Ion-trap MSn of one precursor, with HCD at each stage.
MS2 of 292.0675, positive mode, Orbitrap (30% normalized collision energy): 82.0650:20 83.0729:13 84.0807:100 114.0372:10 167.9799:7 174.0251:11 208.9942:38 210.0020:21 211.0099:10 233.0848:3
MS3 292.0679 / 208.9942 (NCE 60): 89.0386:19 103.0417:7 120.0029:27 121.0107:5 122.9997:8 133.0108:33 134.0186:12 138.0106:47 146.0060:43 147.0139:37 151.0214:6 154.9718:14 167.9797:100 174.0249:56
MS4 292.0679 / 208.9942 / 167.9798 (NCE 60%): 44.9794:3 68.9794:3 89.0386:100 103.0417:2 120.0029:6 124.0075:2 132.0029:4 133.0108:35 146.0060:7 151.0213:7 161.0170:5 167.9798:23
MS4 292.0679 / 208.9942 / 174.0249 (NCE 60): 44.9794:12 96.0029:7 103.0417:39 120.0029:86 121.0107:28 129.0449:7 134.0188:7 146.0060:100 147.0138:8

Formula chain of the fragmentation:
C14H15ClN3S+, minus C5H9N gives C9H6ClN2S+, minus CHN2 gives C8H5ClS+
C14H15ClN3S+, minus C5H9N gives C9H6ClN2S+, minus Cl gives C9H6N2S+
- Precursor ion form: [M+H]+
- Identify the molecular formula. C14H14ClN3S
- Compound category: Azoles / Thiazoles
- Suggested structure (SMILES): Clc1ccc(-c2csc(NN=C3CCCC3)n2)cc1
- Structure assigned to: CPTH2
